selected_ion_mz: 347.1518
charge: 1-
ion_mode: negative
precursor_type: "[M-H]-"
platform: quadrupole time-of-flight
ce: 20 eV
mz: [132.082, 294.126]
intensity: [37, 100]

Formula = C20H20N4O2
Precursor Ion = C20H19N4O2-
Smiles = N#CCCN(Cc1ccccn1)C(=O)C(=O)Nc1ccc2c(c1)CCC2
